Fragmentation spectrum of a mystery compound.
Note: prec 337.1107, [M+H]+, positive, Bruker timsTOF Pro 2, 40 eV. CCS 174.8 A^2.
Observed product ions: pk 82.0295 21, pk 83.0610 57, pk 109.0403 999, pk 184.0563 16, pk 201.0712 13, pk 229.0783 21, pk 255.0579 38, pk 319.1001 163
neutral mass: 336.1023
fragments: 319.1001 C18H12FN4O+, 255.0579 C14H8FN2O2+, 83.0610 C4H7N2+
neutral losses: H2O (water) to 319.1001
formula: C18H13FN4O2
groups: amide; nitrile; benzene ring; pyrazole; aryl fluoride
name: N-[4-(2-cyanophenoxy)-3-fluorophenyl]-1-methyl-1H-pyrazole-4-carboxamide
smiles: Cn1cc(C(=O)Nc2ccc(Oc3ccccc3C#N)c(F)c2)cn1
